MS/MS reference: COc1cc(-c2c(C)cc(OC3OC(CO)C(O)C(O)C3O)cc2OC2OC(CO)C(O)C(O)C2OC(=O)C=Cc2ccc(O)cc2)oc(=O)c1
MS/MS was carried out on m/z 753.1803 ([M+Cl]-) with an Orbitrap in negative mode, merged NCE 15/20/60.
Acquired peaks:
strong (>30%): 247.060 [C13H11O5-] 203.070 [C12H11O3-] 188.047 [C11H8O3-] 171.044 [C11H7O2-] 145.029 [C9H5O2-]
medium (5-30%): 717.205 555.151 [C28H27O12-] 409.113 [C19H21O10-] 307.081 [C15H15O7-] 232.037 [C12H8O5-] 215.034 [C12H7O4-] 205.050 [C11H9O4-] 179.071 [C10H11O3-] 163.039 [C9H7O3-] 123.045 119.050 [C8H7O-] 117.034 [C8H5O-]
